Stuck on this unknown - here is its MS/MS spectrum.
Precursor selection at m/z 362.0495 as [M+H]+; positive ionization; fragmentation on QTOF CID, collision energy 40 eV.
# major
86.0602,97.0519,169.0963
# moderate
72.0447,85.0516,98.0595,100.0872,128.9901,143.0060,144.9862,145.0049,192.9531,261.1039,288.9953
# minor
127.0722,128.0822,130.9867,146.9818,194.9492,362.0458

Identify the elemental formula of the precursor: C12H14ClFN5O3S+. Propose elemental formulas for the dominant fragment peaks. 192.9531 C6H3ClFO2S+; 86.0602 C4H8NO+; 72.0447 C3H6NO+. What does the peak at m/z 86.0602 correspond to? C4H8NO+. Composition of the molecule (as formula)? C12H13ClFN5O3S. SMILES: CN(C)C(=O)Cn1cnc(NS(=O)(=O)c2ccc(F)cc2Cl)n1. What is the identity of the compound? 2-[3-(2-chloro-4-fluorobenzenesulfonamido)-1H-1,2,4-triazol-1-yl]-N,N-dimethylacetamide.
